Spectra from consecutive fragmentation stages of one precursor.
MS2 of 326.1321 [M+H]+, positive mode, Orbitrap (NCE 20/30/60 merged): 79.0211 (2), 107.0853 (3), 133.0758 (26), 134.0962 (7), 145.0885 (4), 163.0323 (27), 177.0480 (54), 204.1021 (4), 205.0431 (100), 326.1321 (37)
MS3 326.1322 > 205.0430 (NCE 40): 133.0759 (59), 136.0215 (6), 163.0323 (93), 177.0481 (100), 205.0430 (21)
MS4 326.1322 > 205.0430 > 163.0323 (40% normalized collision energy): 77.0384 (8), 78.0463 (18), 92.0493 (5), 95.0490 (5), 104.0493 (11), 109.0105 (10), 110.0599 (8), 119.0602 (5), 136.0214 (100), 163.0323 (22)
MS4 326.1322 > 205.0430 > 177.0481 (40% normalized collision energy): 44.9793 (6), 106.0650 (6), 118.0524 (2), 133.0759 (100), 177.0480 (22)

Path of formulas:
C18H20N3OS+ -(C8H11N)-> C10H9N2OS+ -(C2H2O)-> C8H7N2S+
C18H20N3OS+ -(C8H11N)-> C10H9N2OS+ -(CO)-> C9H9N2S+
1. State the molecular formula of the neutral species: C18H19N3OS
2. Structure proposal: Cc1ccc2nc(SCC(=O)Nc3ccc(C)c(C)c3)[nH]c2c1
